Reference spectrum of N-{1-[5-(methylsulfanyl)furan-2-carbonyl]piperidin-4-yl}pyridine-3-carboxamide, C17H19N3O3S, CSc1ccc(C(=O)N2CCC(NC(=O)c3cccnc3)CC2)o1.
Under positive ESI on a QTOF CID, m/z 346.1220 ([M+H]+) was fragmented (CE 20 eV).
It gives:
TALL [over 30%]: m/z 141.0009 / 232.1086 / 346.1222
MEDIUM [5 to 30%]: m/z 84.0808 / 106.0290 / 123.0558 / 224.0746
SHORT [up to 5%]: m/z 85.0104 / 142.9962 / 189.1029 / 223.0911
Collision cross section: 176.9
